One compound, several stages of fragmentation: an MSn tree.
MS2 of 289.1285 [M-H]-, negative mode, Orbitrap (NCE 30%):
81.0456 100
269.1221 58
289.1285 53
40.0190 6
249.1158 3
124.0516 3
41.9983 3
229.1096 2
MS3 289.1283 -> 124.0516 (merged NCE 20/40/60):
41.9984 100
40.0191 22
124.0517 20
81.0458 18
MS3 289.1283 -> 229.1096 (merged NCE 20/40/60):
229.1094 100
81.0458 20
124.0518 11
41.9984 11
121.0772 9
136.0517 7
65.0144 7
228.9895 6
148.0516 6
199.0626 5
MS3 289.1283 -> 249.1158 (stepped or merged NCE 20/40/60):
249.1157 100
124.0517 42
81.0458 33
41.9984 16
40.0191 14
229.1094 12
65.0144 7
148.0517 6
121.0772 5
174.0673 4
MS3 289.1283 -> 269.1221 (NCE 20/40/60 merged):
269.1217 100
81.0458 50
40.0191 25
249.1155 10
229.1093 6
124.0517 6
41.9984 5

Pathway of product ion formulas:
C12H16F3N4O- -(C7H10F3N)-> C5H6N3O-
C12H16F3N4O- -(F3H3)-> C12H13N4O-
C12H16F3N4O- -(F2H2)-> C12H14FN4O-
C12H16F3N4O- -(FH)-> C12H15F2N4O-
Q: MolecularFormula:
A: C12H17F3N4O
Q: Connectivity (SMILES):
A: Cc1cc(C(=O)NCC2CCN(CC(F)(F)F)C2)n[nH]1
